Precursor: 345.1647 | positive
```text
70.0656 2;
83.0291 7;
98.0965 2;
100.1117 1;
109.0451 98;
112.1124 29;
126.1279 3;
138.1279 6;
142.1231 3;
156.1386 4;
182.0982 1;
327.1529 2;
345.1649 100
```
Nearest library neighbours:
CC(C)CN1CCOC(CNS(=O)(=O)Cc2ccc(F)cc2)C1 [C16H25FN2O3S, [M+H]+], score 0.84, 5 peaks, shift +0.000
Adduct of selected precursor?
[M+H]+
Computed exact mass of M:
344.1570
Formula:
C16H25FN2O3S
Formula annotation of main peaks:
156.1386 C9H18NO+, 142.1231 C8H16NO+, 138.1279 C9H16N+, 112.1124 C7H14N+, 109.0451 C7H6F+
What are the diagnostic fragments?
109.0451 = fluorobenzyl
What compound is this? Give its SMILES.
CC1CCN(CC(O)CNS(=O)(=O)Cc2ccccc2F)CC1
Instrument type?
Bruker timsTOF Pro 2
Which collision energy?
stepped 20/40/60 eV
CCS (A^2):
175.6
